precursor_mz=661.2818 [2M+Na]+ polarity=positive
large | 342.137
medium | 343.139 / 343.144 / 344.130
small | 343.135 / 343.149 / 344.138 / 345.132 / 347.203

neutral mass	319.1467
formula	C15H21N5OS
precursor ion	C30H42N10NaO2S2+
fragments	342.137 C15H21N5NaOS+
rdbe	8
instrument	Bruker timsTOF Pro 2
collision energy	20/40/60 eV combined
ccs	281.5
